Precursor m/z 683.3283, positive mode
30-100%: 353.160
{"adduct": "[2M+Na]+", "formula": "C17H22N4O3", "instrument": "Bruker timsTOF Pro 2", "collision_energy": "20 eV", "ccs": "250.8"}
